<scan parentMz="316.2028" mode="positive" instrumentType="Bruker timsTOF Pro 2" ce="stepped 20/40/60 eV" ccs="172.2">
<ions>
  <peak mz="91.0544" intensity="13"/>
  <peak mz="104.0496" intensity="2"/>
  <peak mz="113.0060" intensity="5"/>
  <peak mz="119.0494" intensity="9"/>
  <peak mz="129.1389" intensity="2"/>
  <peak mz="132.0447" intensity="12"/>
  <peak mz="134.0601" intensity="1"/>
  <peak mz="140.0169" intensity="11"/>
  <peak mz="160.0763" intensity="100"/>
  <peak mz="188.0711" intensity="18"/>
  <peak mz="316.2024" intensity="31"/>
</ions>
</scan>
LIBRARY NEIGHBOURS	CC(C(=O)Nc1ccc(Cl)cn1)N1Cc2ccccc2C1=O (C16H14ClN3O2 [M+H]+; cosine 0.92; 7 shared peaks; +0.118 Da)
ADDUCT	[M+H]+
NEUTRAL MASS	315.1947
CANDIDATE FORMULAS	C18H25N3O2 (+2.7 ppm), C8H26FN9OS (-3.1 ppm), C13H26ClN7 (+5.4 ppm); 18 CHNOPSFCl formulas within 10 ppm
FORMULA	C18H25N3O2
PRECURSOR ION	C18H26N3O2+
DIAGNOSTIC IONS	91.0544 = benzyl/tropylium
SMILES	CNCC1CCCN(C(=O)C(C)N2Cc3ccccc3C2=O)C1
